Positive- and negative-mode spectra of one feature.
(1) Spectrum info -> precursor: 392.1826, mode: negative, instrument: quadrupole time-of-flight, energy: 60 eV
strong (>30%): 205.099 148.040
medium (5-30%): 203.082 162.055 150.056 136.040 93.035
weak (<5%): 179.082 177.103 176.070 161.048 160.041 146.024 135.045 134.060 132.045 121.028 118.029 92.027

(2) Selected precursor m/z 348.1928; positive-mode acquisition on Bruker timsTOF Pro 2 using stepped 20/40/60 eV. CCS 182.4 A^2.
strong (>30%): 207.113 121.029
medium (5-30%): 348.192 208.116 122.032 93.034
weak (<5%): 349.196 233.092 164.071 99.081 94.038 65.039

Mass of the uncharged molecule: 347.1844 from 392.1826 as [M+HCOO]-; 347.1855 from 348.1928 as [M+H]+.
Which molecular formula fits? C18H25N3O4
Assigned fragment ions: from the [M+HCOO]- precursor, 205.099 C11H13N2O2-, 203.082 C11H11N2O2-, 162.055 C9H8NO2-, 148.040 C8H6NO2-, 93.035 C6H5O-
Report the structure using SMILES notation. CC(NC(=O)N1CCN(C(=O)c2cccc(O)c2)CC1)C1CCCO1
